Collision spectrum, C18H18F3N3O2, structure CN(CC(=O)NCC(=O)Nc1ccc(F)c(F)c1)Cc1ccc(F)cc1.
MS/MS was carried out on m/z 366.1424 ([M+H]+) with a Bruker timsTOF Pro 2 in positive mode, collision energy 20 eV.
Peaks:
Ion m/z  Intensity %
99.056  2
109.046  91
127.051  3
152.088  89
209.109  11
237.105  6
295.106  9
346.137  5
366.143  100
Collision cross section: 190.7
